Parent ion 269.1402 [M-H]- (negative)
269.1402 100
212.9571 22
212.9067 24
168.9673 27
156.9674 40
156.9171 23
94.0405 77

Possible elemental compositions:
C11H23FO6 (-1.4 ppm), C15H18N4O (-2.2 ppm), C8H15FN10 (+3.5 ppm), C12H24F2O2S (+3.6 ppm); 9 CHNOPSFCl formulas within 5 ppm
Which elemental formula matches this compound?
C15H18N4O
Determine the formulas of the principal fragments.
94.0405 C4H4N3-
Does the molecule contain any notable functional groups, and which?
amide; benzene ring
What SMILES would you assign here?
Cc1cccc(C(C)C)c1NC(=O)c1cnc(N)cn1
What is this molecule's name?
5-amino-N-[2-methyl-6-(propan-2-yl)phenyl]pyrazine-2-carboxamide
Which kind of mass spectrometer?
Orbitrap ID-X
Collision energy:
merged NCE 20/45/60
